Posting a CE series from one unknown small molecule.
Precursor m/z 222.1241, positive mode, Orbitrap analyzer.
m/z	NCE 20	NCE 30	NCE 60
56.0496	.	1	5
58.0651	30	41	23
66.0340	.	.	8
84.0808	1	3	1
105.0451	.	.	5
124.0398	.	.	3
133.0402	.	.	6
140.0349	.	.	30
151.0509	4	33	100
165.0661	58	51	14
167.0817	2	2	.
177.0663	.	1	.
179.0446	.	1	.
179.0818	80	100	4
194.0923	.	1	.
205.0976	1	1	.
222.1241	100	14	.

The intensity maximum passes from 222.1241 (C11H16N3O2+) at low energy to 151.0509 (C7H7N2O2+) at high energy.
Which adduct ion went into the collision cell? [M+H]+
Top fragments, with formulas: 179.0818 C9H11N2O2+; 165.0661 C8H9N2O2+; 151.0509 C7H7N2O2+; 58.0651 C3H8N+
What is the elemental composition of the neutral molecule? C11H15N3O2
Identify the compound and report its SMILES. O=C(O)c1ccnc(N2CCCNCC2)c1
